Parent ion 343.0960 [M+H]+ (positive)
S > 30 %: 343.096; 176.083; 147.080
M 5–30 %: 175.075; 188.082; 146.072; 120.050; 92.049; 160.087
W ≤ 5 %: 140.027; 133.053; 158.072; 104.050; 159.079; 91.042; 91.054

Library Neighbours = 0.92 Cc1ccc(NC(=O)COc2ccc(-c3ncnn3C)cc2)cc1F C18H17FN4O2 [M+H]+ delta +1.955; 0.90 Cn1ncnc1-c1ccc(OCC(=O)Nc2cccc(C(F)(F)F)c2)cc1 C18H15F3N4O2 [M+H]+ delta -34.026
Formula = C17H15ClN4O2
Groups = amide; benzene ring; aryl chloride
Smiles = c1(NC(=O)COc2ccc(-c3ncnn3C)cc2)cccc(Cl)c1
Name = N-(3-chlorophenyl)-2-[4-(1-methyl-1H-1,2,4-triazol-5-yl)phenoxy]acetamide
Instrument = Bruker timsTOF Pro 2
Collision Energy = 20/40/60 eV combined
Ccs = 186.5
